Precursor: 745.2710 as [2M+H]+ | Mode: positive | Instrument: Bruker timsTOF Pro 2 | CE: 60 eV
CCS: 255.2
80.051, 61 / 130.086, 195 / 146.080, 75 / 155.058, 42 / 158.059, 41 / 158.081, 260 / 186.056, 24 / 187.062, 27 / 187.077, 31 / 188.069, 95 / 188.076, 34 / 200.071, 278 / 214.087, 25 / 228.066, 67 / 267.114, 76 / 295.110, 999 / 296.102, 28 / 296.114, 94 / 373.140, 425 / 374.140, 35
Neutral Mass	372.1321
Formula	C19H20N2O6
Fragments	373.140 C19H21N2O6+, 295.110 C17H15N2O3+, 200.071 C12H10NO2+, 158.081 C7H12NO3+, 130.086 C6H12NO2+
Smiles	COC(=O)C1CC(O)CN1C(=O)COc1ccc(Oc2ccccn2)cc1
